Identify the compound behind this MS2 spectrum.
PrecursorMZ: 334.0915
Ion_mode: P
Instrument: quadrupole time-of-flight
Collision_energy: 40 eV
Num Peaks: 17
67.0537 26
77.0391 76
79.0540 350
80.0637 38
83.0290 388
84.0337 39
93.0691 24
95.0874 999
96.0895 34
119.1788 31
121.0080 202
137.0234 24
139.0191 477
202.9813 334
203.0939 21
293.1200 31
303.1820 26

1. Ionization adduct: [M+H]+
2. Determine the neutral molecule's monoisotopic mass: 333.0846
3. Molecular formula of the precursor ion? C14H18F2NO4S+
4. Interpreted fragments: 202.9813 C7H4FO4S+, 139.0191 C7H4FO2+, 121.0080 C7H2FO+, 95.0874 C7H11+, 83.0290 C5H4F+, 80.0637 C6H8+, 79.0540 C6H7+, 77.0391 C6H5+
5. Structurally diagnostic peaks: 77.0391 = phenyl
6. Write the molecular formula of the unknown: C14H17F2NO4S
7. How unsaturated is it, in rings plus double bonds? 6
8. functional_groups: carboxylic acid, sulfonamide, benzene ring, aryl fluoride
9. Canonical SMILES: O=C(O)c1ccc(S(=O)(=O)NCC2CCCC(F)C2)c(F)c1
